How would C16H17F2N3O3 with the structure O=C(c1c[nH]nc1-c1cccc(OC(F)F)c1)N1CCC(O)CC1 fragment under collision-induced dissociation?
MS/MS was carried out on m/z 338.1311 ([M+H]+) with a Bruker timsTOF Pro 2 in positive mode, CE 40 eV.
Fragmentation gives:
84.0808; 20,
102.0915; 13,
141.0450; 6,
169.0398; 18,
171.0555; 9,
187.0505; 58,
189.0476; 9,
215.0448; 3,
237.0473; 100
